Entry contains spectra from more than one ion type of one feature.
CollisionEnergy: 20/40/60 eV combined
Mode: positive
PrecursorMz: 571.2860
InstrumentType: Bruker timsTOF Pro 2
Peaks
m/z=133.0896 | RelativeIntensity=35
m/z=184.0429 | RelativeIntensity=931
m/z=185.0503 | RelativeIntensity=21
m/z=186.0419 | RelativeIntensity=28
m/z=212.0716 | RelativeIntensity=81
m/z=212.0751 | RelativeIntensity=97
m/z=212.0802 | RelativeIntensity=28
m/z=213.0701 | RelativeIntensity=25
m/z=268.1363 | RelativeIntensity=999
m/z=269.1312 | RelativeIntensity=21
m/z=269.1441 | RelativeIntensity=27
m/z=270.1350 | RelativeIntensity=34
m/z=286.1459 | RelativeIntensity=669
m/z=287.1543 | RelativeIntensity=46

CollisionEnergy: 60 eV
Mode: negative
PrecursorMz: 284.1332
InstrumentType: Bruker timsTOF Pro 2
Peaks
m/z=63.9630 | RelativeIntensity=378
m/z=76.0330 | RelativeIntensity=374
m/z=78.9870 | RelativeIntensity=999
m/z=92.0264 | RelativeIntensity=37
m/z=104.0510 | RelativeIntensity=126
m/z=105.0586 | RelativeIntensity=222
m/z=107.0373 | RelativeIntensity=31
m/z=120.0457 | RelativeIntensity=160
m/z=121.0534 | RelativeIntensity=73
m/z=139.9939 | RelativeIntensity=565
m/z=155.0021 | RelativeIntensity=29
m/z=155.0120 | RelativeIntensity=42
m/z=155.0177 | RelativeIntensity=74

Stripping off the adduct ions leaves 285.1394 from 571.2860 as [2M+H]+, 285.1405 from 284.1332 as [M-H]-.
Give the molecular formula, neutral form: C14H23NO3S. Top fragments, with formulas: from the [2M+H]+ precursor, 286.1459 C14H24NO3S+, 268.1363 C14H22NO2S+, 212.0751 C10H14NO2S+, 184.0429 C8H10NO2S+, 133.0896 C9H11N+. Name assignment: 1-[(4-methanesulfonylphenyl)amino]-2,3-dimethylpentan-2-ol. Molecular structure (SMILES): N(CC(C)(O)C(C)CC)c1ccc(S(C)(=O)=O)cc1.
